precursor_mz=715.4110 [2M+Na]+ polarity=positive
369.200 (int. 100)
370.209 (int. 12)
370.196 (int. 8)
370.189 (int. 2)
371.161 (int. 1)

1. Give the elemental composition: C17H26N6O2
2. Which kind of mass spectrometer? Bruker timsTOF Pro 2
3. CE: stepped 20/40/60 eV
4. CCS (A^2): 277.3
